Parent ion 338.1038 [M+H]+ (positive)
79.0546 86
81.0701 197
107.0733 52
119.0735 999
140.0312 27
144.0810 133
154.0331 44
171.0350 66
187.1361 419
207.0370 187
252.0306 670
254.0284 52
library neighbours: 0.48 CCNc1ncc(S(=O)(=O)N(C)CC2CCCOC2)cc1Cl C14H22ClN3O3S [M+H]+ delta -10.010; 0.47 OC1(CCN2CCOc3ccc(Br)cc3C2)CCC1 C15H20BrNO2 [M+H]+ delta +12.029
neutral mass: 337.0959
formula: C14H18F3NO3S
fragments: 252.0306 C9H9F3NO2S+; 187.1361 C13H17N+; 144.0810 C10H10N+; 119.0735 C8H9N+; 81.0701 C6H9+
smiles: CN(CC1CCCC1O)c1ccc(S(=O)(=O)C(F)(F)F)cc1
instrument: Bruker timsTOF Pro 2
collision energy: 40 eV
ccs: 175.2
